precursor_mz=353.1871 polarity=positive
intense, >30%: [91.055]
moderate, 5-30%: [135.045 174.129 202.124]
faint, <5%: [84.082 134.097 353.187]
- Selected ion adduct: [M+H]+
- Candidate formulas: C15H30Cl2N4O (+0.4 ppm), C21H24N2O3 (+3.2 ppm), C16H25ClN6O (+5.6 ppm), C14H29FN4OS2 (+8.9 ppm); 47 CHNOPSFCl formulas within 10 ppm
- What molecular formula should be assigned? C21H24N2O3
- Substructure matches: carboxylic acid, amide, tertiary amine, benzene ring, piperidine
- Canonical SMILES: O=C(O)c1ccc(CNC(=O)C2CCCN(Cc3ccccc3)C2)cc1
- Compound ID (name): 4-{[(1-benzylpiperidin-3-yl)formamido]methyl}benzoic acid
- Instrument: Bruker timsTOF Pro 2
- Collision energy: 40 eV
- Collision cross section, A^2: 191.7
